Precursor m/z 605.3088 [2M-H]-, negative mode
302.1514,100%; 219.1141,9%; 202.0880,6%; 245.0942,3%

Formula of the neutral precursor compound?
C16H21N3O3
Can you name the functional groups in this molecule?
lactam, urea, benzene ring
Elucidated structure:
CCC1Oc2cc(C(C)NC(=O)NC3CC3)ccc2NC1=O
Instrument:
Bruker timsTOF Pro 2
Energy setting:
40 eV
CCS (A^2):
251.9
